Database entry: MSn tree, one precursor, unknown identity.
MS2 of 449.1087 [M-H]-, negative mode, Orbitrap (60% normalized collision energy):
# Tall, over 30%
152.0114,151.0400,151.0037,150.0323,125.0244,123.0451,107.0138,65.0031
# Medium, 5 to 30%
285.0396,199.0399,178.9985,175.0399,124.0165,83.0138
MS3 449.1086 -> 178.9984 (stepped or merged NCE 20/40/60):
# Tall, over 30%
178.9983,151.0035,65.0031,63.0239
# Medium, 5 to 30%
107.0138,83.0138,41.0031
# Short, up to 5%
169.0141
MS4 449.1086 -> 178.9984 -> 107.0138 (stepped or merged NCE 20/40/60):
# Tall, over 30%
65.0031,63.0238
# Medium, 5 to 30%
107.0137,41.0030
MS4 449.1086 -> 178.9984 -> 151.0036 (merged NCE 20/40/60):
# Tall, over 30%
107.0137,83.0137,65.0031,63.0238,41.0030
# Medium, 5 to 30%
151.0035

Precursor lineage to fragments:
C21H21O11- -(C13H18O6)-> C8H3O5- -(C2O3)-> C6H3O2-
C21H21O11- -(C13H18O6)-> C8H3O5- -(CO)-> C7H3O4-
Formula: C21H22O11
Np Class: Shikimates and Phenylpropanoids / Flavonoids
Name: Astilbin
Smiles: c12c(O)cc(O)cc1OC(c1ccc(O)c(O)c1)C(OC1OC(C)C(O)C(O)C1O)C2=O
Reported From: Smilax glabra, Vitis vinifera, Hypericum perforatum, Engelhardia roxburghiana, among others
